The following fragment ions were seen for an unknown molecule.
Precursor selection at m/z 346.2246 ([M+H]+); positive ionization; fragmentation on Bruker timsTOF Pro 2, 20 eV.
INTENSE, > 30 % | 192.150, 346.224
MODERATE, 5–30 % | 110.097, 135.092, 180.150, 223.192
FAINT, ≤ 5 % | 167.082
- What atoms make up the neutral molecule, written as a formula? C18H27N5O2
- Structure, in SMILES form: O=C(NCc1ccoc1)N(C)CC1CCCN(C)C1c1cnn(C)c1
